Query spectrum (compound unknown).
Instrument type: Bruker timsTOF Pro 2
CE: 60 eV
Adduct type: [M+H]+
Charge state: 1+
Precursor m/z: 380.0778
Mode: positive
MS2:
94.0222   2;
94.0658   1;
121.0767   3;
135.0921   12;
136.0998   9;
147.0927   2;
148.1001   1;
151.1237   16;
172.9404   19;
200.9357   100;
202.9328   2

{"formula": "C17H19BrFN3O", "rdbe": "9", "smiles": "CC(C)c1nc2c(n1C)CCN(C(=O)c1ccc(Br)cc1F)C2", "name": "5-(4-bromo-2-fluorobenzoyl)-1-methyl-2-(propan-2-yl)-1H,4H,5H,6H,7H-imidazo[4,5-c]pyridine"}
